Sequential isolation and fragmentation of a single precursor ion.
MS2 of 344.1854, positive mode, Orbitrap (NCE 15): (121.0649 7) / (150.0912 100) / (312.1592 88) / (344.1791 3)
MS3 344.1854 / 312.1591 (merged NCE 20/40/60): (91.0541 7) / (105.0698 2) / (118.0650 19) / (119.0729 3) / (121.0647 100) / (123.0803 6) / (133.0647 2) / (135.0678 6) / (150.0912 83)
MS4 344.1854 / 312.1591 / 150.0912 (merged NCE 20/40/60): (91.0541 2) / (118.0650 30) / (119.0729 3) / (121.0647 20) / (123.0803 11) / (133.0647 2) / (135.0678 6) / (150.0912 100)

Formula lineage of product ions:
C20H26NO4+, minus CH4O gives C19H22NO3+, minus C10H10O2 gives C9H12NO+
Adduct	[M+H]+
Formula	C20H25NO4
Smiles	COc1ccc(CCC(=O)NCC(OC)c2cccc(OC)c2)cc1
